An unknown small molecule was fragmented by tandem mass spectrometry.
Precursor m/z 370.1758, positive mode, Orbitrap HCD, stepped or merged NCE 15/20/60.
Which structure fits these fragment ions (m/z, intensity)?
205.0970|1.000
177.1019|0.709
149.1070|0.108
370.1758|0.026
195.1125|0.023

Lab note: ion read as [M+H]+, so M = 370.1758 - 1.0073 = 369.1685 Da.
Q: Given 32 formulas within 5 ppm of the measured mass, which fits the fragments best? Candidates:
C20H23N3O4 -0.9 ppm, 100%
C15H24ClN7O2 +1.4 ppm, 100%
C14H24N7O3P +1.9 ppm, 100%
C13H23N9O2S -2.8 ppm, 100%
Equal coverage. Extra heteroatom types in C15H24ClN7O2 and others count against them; C20H23N3O4 stands (-0.9 ppm, RDBE 11).
Sub-formulas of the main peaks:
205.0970 C11H13N2O2+, loss of C9H11NO2
177.1019 C10H13N2O+, loss of C10H11NO3
149.1070 C9H13N2+, loss of C11H11NO4
Fragments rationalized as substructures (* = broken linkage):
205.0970 *C(=O)Cn1nc2c(cc1=O)CCCCC2
177.1019 *Cn1nc2c(cc1=O)CCCCC2
Structure: C1CCCc2nn(CC(=O)NC(Cc3ccccc3)C(=O)O)c(=O)cc2C1 (C20H23N3O4).
